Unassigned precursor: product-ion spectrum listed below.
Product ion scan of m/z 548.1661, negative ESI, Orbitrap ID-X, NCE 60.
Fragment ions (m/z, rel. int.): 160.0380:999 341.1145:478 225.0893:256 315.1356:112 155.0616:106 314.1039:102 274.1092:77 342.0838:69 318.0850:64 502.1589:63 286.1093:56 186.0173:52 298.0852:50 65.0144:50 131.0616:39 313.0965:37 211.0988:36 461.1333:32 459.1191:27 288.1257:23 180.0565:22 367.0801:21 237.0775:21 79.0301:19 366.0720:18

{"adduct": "[M+HCOO]-", "precursor_ion": "C27H21F3N7O3-", "fragments": "502.1589 C26H19F3N7O-; 315.1356 C18H15N6-; 314.1039 C18H12N5O-; 286.1093 C17H12N5-; 225.0893 C11H9N6-; 186.0173 C8H3F3NO-; 160.0380 C7H5F3N-; 131.0616 C8H7N2-", "neutral_losses": "CH2O2 (formic acid from the adduct) to 502.1589", "formula": "C26H20F3N7O", "class": "Benzene and substituted derivatives / Anilides", "name": "NVP-BHG712", "smiles": "c1ccc(-c2nc(Nc3cc(C(=O)Nc4cccc(C(F)(F)F)c4)ccc3C)c3cnn(C)c3n2)cn1"}
